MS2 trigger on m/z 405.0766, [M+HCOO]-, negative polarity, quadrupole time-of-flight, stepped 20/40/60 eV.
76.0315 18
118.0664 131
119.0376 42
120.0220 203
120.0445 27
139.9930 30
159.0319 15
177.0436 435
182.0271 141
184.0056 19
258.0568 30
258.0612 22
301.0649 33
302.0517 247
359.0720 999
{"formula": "C17H16N2O5S", "groups": "ester; amide; aniline nitrogen; sulfonamide; benzene ring", "name": "carbamoylmethyl 3-(2,3-dihydro-1H-indole-1-sulfonyl)benzoate", "smiles": "NC(=O)COC(=O)c1cccc(S(=O)(=O)N2CCc3ccccc32)c1"}
